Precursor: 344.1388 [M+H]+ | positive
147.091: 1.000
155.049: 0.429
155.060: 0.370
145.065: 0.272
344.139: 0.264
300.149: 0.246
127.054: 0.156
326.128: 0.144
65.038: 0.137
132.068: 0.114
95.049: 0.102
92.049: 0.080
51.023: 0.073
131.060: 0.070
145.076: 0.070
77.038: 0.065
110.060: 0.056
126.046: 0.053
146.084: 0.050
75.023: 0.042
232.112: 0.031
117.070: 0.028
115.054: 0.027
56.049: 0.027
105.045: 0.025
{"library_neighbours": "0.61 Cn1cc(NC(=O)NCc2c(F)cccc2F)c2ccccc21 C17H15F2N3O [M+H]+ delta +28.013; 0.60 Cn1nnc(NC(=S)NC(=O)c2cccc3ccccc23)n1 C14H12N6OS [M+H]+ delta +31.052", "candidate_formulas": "C13H21N5O4S (+0.3 ppm), C21H17N3O2 (-1.6 ppm), C14H22FN5S2 (+4.2 ppm); 30 CHNOPSFCl formulas within 5 ppm", "formula": "C21H17N3O2", "fragments": "326.128 C21H16N3O+, 300.149 C20H18N3+, 155.060 C10H7N2+, 155.049 C11H7O+, 147.091 C9H11N2+, 132.068 C8H8N2+, 131.060 C8H7N2+, 127.054 C10H7+", "diagnostic_ions": "77.038 = phenyl", "smiles": "Cc1nc2cccc(C)n2c(=O)c1NC(=O)c1ccc2ccccc2c1", "instrument": "Orbitrap ID-X, MSn scans merged into one pseudo-MS2", "collision_energy": "merged NCE 20/30/40/60"}
